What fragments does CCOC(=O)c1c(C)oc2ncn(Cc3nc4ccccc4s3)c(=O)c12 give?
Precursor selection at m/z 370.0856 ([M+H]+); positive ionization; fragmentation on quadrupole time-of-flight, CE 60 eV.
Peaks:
- 104.050 153
- 108.003 32
- 121.011 51
- 148.022 1000 "C8H6NS+"
- 150.019 52
- 174.025 106
